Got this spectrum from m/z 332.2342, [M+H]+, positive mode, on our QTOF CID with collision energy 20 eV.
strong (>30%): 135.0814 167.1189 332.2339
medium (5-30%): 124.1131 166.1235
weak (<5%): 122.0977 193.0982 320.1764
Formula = C19H29N3O2
Smiles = COc1ccc(CN(C)C(=O)NC2CCN(C3CC3)CC2)cc1C
